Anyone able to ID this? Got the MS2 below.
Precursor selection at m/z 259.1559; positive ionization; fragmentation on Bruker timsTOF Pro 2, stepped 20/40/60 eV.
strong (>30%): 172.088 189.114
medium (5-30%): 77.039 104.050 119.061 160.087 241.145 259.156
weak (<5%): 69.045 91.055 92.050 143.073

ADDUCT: [M+H]+
FRAGMENTS: 241.145 C14H17N4+, 189.114 C10H13N4+, 172.088 C10H10N3+, 160.087 C9H10N3+, 77.039 C6H5+
NEUTRAL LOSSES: H2O (water) to 241.145
FORMULA: C14H18N4O
SMILES: CCCC(=O)NCCc1nc(-c2ccccc2)n[nH]1
